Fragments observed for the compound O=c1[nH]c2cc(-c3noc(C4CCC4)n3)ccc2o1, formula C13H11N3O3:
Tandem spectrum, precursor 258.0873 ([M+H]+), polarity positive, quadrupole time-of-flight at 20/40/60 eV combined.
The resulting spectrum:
- s above 30% of base peak: 83.0500; 230.0565 [C11H8N3O3+]; 258.0889 [C13H12N3O3+]
- m 5-30%: 106.0291 [C6H4NO+]; 134.0249 [C7H4NO2+]; 161.0354; 176.0461 [C8H6N3O2+]; 177.0303
CCS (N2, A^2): 162.7
